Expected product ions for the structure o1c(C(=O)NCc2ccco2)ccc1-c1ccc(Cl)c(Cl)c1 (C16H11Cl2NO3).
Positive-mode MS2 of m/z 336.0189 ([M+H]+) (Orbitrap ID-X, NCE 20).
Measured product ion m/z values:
intense	238.9660 [C11H5Cl2O2+], 81.0333 [C5H5O+]
moderate	267.9926 [C12H8Cl2NO2+]
